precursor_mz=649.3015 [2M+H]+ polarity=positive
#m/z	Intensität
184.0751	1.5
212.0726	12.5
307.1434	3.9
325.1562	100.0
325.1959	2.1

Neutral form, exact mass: 324.1474. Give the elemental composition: C19H20N2O3. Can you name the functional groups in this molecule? amide; alcohol; methoxy; benzene ring; pyridine; pyrrolidine. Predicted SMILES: COc1ccc(C(=O)N2CC(O)C3(CC3)C2)cc1-c1ccccn1. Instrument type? Bruker timsTOF Pro 2. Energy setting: 40 eV. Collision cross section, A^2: 253.8.
